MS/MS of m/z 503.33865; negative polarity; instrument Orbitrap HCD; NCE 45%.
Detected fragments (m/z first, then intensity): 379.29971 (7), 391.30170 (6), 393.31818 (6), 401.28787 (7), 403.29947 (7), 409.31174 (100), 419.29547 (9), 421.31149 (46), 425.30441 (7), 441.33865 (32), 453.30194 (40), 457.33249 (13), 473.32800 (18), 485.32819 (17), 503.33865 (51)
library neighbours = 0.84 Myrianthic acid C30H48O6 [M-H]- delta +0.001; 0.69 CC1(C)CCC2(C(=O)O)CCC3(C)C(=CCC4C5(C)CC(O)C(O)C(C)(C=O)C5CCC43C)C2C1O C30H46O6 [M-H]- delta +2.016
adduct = [M-H]-
candidate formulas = C30H48O6 (+1.7 ppm), C25H49ClF4N2O (-2.0 ppm), C24H49FN6S2 (+3.0 ppm), C28H45FN4O3 (-3.3 ppm); 37 CHNOPSFCl formulas within 5 ppm
formula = C30H48O6
fragments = 485.32819 C30H45O5-; 473.32800 C29H45O5-; 457.33249 C29H45O4-; 453.30194 C29H41O4-; 441.33865 C29H45O3-; 421.31149 C29H41O2-; 419.29547 C29H39O2-; 409.31174 C28H41O2-
rdbe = 7
class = Lipids and lipid-like molecules > Prenol lipids > Triterpenoids
np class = Terpenoids; Triterpenoids
smiles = CC1(C)CCC2(C(=O)O)CCC3(C)C(=CCC4C5(C)CC(O)C(O)C(C)(CO)C5CCC43C)C2C1O
name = arjungenin
